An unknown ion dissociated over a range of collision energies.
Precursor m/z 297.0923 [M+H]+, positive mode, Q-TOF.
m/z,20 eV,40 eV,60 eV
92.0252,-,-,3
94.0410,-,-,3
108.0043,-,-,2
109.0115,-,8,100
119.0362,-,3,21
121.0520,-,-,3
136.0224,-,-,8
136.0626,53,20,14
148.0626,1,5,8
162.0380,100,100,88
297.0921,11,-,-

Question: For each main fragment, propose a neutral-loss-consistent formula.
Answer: 162.0380 C9H8NS+; 136.0626 C5H6N5+; 119.0362 C5H3N4+
Question: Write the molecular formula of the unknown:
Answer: C14H12N6S
Question: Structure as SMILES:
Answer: c1ccc2sc(CCNc3ncnc4nc[nH]c34)nc2c1
Question: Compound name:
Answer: N-[2-(1,3-benzothiazol-2-yl)ethyl]-7H-purin-6-amine
